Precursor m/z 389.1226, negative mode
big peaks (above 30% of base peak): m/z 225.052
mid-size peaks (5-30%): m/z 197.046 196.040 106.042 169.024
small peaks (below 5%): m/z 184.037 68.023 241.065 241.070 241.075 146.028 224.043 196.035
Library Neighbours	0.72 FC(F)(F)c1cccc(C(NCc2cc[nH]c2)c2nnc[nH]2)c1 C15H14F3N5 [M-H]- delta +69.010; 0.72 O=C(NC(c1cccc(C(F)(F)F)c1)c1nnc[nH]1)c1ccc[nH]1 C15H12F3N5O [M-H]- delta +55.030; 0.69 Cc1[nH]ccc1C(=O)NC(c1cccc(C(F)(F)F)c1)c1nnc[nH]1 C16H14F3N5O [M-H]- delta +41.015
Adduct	[M-H]-
Formula	C19H17F3N4O2
Smiles	COc1ccccc1CC(=O)NC(c1cccc(C(F)(F)F)c1)c1nnc[nH]1
Name	2-(2-methoxyphenyl)-N-[(4H-1,2,4-triazol-3-yl)[3-(trifluoromethyl)phenyl]methyl]acetamide
Instrument	Bruker timsTOF Pro 2
Collision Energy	60 eV
Ccs	196.6
